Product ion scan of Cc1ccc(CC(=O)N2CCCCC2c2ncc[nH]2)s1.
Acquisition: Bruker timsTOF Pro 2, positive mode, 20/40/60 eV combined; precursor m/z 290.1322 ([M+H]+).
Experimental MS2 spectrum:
[290.1328,1000](C15H20N3OS+) [272.1225,23](C15H18N3S+) [152.1186,403](C8H14N3+) [139.0217,48](C7H7OS+) [135.0921,337](C8H11N2+) [120.0682,26](C7H8N2+) [119.0611,41](C7H7N2+) [111.0267,615](C6H7S+) [107.0610,54](C6H7N2+) [106.0530,26](C6H6N2+) [84.0815,732](C5H10N+) [83.0610,127](C4H7N2+) [81.0453,60](C4H5N2+) [78.0468,43] [77.0393,52] [69.0455,245](C3H5N2+)
